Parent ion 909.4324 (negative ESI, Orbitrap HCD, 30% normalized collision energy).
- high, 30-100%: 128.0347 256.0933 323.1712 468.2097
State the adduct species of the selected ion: [M-H]-. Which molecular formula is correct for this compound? C39H62N10O15. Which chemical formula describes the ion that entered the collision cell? C39H61N10O15-. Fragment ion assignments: 468.2097 C20H30N5O8-; 256.0933 C10H14N3O5-; 128.0347 C5H6NO3-. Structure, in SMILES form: CC(=O)NC(CCCCN)C(=O)N1CCCC1C(=O)NC(CO)C(=O)NC(CO)C(=O)N1CCCC1C(=O)N1CCCC1C(=O)NC(CCC(=O)O)C(=O)NC(CCC(N)=O)C(=O)O.
